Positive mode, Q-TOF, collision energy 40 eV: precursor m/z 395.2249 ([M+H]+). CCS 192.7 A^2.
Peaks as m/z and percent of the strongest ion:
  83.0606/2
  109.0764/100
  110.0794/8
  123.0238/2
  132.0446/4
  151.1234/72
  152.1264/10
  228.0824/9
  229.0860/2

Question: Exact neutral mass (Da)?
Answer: 394.2169
Question: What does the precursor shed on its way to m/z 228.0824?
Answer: C9H17N3
Question: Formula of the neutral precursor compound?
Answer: C23H27FN4O
Question: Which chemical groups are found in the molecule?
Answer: amide; secondary amine; benzene ring; pyrazole; aryl fluoride
Question: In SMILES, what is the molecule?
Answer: Cc1c(C(C)NCc2cccc(NC(=O)c3ccc(F)cc3)c2)cnn1C(C)C
